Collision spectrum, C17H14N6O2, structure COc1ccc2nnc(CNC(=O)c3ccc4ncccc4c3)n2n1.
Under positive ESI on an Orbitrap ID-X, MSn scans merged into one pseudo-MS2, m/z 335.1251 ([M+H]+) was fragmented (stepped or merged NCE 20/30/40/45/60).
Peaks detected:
TALL (30-100%): m/z 128.049 [C9H6N+]; 146.060; 156.044 [C10H6NO+]; 163.061 [C7H7N4O+]; 335.124 [C17H15N6O2+]
MEDIUM (5-30%): m/z 63.023; 64.031; 75.023; 92.025; 95.049; 129.045
